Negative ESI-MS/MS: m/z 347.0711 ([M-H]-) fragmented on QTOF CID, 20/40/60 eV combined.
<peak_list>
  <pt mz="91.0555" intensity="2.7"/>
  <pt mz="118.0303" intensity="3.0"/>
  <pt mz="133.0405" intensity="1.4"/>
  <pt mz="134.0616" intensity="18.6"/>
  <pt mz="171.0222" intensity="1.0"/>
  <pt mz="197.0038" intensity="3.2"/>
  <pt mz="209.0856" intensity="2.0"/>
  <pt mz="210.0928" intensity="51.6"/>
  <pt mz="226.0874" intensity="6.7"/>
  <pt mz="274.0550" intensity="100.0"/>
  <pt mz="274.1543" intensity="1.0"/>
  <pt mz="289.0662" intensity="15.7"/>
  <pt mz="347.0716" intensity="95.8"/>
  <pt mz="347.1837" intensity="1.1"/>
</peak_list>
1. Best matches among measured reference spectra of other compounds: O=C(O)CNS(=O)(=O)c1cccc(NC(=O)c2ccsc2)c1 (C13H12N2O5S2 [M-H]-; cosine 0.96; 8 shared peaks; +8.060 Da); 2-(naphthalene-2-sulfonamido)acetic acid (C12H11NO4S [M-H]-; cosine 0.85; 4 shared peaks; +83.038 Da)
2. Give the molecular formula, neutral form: C16H16N2O5S
3. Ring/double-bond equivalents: 10
4. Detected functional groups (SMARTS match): carboxylic acid, amide, sulfonamide, benzene ring
5. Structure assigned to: 2-[3-(2-methylbenzamido)benzenesulfonamido]acetic acid
6. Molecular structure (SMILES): Cc1ccccc1C(=O)Nc1cccc(S(=O)(=O)NCC(=O)O)c1
